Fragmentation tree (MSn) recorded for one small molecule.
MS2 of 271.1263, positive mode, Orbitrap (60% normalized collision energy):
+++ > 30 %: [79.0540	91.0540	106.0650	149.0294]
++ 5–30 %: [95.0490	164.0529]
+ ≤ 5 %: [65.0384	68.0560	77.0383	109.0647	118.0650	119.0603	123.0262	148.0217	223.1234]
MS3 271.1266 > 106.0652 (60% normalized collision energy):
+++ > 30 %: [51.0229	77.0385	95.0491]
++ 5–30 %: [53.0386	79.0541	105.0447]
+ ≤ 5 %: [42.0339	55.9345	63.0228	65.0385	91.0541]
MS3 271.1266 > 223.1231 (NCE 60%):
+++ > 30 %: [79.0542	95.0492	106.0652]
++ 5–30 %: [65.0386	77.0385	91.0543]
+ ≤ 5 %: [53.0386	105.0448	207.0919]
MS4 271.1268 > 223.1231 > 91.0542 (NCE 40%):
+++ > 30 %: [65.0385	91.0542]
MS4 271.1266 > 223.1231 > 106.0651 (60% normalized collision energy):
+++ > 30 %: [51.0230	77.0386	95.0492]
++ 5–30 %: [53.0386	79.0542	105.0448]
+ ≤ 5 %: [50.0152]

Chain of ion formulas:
C16H19N2S+ -(C9H11NS)-> C7H8N+
C16H19N2S+ -(CH4S)-> C15H15N2+ -(C8H8N2)-> C7H7+
C16H19N2S+ -(CH4S)-> C15H15N2+ -(C8H7N)-> C7H8N+
Adduct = [M+H]+
Formula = C16H18N2S
Smiles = c1(C)ccc(NC(=Nc2ccc(C)cc2)SC)cc1
